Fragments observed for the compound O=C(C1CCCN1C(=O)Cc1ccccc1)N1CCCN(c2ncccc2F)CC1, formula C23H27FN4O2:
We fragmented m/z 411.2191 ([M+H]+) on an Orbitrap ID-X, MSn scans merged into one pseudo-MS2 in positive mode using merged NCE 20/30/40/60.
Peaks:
70.0650 : 100 (C4H8N+) | 91.0541 : 66 (C7H7+) | 65.0385 : 28 (C5H5+) | 188.1070 : 16 (C12H14NO+) | 125.0508 : 14 (C6H6FN2+) | 196.1244 : 13 (C10H15FN3+) | 153.0821 : 11 (C8H10FN2+) | 216.1021 : 9 (C13H14NO2+)
76.0181 : 6 (C5H2N+) | 114.0349 : 6 | 139.0665 : 4 (C7H8FN2+) | 58.0651 : 4 (C3H8N+) | 51.0229 : 3 (C4H3+) | 63.0228 : 3 (C5H3+) | 411.2187 : 3 (C23H28FN4O2+)
